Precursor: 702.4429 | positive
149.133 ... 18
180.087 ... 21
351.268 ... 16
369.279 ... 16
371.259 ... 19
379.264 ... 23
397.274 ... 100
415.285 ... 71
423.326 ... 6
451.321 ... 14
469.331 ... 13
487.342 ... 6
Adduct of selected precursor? [M+NH4]+. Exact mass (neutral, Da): 684.4085. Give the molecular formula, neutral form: C36H60O12. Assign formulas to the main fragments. 415.285 C26H39O4+; 397.274 C26H37O3+; 379.264 C26H35O2+; 371.259 C24H35O3+; 149.133 C11H17+. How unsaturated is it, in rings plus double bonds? 7. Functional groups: ester, alcohol, glycoside, steroid-type tetracycle. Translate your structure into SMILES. CC(CC(O)C(O)C(C)(C)O)C1CCC2(C)C3CCC4C(C)(C(=O)OC5OC(CO)C(O)C(O)C5O)C(O)CC(O)C45CC35CCC12C. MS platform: Orbitrap ID-X. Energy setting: NCE 20.
